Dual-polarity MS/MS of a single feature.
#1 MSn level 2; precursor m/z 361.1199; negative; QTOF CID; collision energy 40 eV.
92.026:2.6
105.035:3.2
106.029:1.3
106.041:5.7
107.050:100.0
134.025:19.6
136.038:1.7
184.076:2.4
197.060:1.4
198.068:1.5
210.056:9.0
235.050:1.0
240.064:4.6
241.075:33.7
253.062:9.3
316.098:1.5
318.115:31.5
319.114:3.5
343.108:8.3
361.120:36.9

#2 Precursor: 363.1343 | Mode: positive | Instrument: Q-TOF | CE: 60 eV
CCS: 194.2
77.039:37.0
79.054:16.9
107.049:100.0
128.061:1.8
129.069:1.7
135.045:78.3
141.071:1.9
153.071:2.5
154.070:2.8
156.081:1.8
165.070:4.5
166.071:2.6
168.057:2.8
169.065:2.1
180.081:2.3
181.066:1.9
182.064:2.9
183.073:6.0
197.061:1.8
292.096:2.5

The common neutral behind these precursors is 362.1272 from 361.1199 as [M-H]-; 362.1270 from 363.1343 as [M+H]+.
Q: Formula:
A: C21H18N2O4
Q: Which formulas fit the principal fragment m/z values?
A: from the [M-H]- precursor, 318.115 C20H16NO3-; 253.062 C14H9N2O3-; 210.056 C13H8NO2-; 134.025 C7H4NO2-; 107.050 C7H7O-
Q: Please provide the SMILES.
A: Cc1ccc(O)cc1C(=O)Nc1ccc(Oc2cccc(C(N)=O)c2)cc1
